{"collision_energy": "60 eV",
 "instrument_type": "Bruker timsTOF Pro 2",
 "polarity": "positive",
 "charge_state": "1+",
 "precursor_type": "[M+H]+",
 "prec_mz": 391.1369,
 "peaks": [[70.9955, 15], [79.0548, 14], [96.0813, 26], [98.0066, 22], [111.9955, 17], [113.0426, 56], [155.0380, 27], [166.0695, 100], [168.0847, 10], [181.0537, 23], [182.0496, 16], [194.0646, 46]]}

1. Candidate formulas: C15H23ClN4O6 (-2.5 ppm), C19H23ClN4OS (+3.9 ppm), C11H19ClN10O4 (+4.3 ppm), C18H25Cl2FN2O2 (+4.9 ppm), C21H18N4O4 (-8.2 ppm); 145 CHNOPSFCl formulas within 10 ppm
2. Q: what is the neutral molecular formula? C19H23ClN4OS
3. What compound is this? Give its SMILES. Cc1nc(C2CCCC2)sc1C(=O)N1CCN(c2ccc(Cl)cn2)CC1
